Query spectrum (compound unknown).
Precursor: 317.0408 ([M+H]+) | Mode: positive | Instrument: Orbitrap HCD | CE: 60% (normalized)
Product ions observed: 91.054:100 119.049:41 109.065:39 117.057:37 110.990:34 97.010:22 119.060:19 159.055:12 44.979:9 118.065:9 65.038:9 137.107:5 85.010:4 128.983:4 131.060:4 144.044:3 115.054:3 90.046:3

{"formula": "C15H12N2O2S2", "groups": "ketone; thioether; benzene ring; thiophene", "smiles": "c1(SCC(=O)c2cccs2)nnc(-c2cccc(C)c2)o1", "name": "2-{[5-(3-methylphenyl)-1,3,4-oxadiazol-2-yl]sulfanyl}-1-(2-thienyl)ethanone"}
